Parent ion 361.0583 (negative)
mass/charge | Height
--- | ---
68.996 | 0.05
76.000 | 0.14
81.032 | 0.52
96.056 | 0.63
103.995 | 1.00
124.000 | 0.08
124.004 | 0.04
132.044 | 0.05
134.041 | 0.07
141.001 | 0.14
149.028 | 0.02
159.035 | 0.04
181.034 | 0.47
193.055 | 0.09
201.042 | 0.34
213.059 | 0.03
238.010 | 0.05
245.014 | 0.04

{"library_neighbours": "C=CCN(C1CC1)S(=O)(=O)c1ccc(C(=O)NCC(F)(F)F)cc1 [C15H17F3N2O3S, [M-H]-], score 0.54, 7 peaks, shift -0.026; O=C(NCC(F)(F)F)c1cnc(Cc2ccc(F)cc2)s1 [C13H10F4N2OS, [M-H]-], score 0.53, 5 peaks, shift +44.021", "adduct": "[M-H]-", "formula": "C13H13F3N4O3S", "smiles": "Cn1ccc(NS(=O)(=O)c2cccc(C(=O)NCC(F)(F)F)c2)n1", "instrument": "Bruker timsTOF Pro 2", "collision_energy": "60 eV", "ccs": "182.2"}
